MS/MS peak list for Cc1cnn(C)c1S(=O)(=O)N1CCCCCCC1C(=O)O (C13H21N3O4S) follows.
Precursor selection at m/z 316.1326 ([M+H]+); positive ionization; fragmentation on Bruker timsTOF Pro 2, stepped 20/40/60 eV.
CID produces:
tall (30-100%):
316.1339
medium (5-30%):
97.0764 111.0556 112.1124 159.0226 192.0694 270.1275
short (0-5%):
95.0608 95.0860 110.0968
CCS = 166.2
